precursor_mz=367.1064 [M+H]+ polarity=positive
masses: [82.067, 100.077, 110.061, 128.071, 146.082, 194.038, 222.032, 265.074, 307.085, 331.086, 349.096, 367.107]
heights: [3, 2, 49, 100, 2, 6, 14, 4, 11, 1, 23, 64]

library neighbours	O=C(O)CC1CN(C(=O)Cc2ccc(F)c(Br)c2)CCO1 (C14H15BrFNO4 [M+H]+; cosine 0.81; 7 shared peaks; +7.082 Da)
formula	C17H19ClN2O5
precursor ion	C17H20ClN2O5+
neutral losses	H2O (water) to 349.096, C2H4O2 (acetic acid) to 307.085
diagnostic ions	100.077 = methylene-morpholinium
smiles	O=C(O)CC1CN(C(=O)C2CCN(c3ccc(Cl)cc3)C2=O)CCO1
instrument	Bruker timsTOF Pro 2
collision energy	20 eV
ccs	185.3
